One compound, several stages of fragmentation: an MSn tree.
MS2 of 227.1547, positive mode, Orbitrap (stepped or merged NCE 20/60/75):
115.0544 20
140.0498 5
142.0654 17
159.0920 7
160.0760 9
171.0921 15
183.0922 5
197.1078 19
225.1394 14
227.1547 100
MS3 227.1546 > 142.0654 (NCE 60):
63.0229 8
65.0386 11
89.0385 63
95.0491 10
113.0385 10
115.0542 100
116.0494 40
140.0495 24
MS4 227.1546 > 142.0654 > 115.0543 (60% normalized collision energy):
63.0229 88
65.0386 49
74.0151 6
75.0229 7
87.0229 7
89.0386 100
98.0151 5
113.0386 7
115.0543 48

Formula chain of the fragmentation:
C15H19N2+ -(C5H11N)-> C10H8N+ -(CHN)-> C9H7+
adduct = [M+H]+
formula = C15H18N2
class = Organoheterocyclic compounds > Quinolines and derivatives > Aminoquinolines and derivatives
smiles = c12ccccc1nc(N1CCCCC1)cc2C
